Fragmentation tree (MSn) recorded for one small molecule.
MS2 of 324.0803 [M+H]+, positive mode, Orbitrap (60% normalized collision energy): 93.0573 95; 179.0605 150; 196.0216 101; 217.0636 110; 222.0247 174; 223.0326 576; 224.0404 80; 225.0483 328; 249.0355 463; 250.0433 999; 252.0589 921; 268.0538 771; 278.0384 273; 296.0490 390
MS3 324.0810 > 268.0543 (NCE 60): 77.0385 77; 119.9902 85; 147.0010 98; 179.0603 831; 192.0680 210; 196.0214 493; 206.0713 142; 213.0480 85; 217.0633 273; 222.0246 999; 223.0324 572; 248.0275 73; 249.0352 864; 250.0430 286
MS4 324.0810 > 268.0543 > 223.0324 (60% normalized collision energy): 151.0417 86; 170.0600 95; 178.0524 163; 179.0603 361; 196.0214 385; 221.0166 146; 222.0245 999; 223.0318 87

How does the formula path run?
C17H14N3O2S+ -(C3H4O)-> C14H10N3OS+ -(CH3NO)-> C13H7N2S+
Provide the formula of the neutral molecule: C17H13N3O2S. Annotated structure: CCOC(=O)c1sc2nccc3c2c1N=CN3c1ccccc1.
